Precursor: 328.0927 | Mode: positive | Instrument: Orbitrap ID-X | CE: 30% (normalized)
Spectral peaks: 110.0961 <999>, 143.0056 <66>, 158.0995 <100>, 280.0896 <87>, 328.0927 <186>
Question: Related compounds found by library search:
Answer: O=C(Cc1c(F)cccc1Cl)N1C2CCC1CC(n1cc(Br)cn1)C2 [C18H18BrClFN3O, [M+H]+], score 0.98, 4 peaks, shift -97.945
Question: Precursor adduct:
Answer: [M+H]+
Question: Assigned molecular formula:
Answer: C16H19ClFNOS
Question: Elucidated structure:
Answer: C1(SC)CC2CCC(C1)N2C(=O)Cc1c(F)cccc1Cl
